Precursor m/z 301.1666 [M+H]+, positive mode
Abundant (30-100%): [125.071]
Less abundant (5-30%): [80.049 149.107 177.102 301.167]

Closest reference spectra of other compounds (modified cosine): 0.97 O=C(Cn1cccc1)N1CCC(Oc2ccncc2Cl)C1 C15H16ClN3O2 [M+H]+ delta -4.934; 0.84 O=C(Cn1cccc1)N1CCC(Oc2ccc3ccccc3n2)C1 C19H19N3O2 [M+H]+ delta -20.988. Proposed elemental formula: C16H20N4O2. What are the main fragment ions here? 177.102 C10H13N2O+; 125.071 C6H9N2O+; 80.049 C5H6N+. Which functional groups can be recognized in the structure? amide, pyrrolidine, pyrimidine. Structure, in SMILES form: Cc1cc(OC2CCN(C(=O)Cn3cccc3)C2)nc(C)n1. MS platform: Orbitrap ID-X. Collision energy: 20% (normalized).
